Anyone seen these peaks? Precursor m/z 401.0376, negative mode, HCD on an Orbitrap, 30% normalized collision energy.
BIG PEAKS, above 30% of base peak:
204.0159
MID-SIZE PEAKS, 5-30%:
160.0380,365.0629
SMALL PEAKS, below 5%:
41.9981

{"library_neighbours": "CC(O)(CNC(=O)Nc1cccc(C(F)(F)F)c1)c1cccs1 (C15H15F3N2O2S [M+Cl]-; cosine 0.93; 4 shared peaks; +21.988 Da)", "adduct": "[M+Cl]-", "candidate_formulas": "C27H10O2 (+0.3 ppm), C14H17F3N2O2S2 (-0.4 ppm), C11H10N8O7 (+2.6 ppm); 82 CHNOPSFCl formulas within 5 ppm", "formula": "C14H17F3N2O2S2", "fragments": "204.0159 C7H10NO2S2-, 160.0380 C7H5F3N-, 41.9981 CNO-", "smiles": "O=C(NCC1(O)CSCCSC1)Nc1ccc(C(F)(F)F)cc1"}
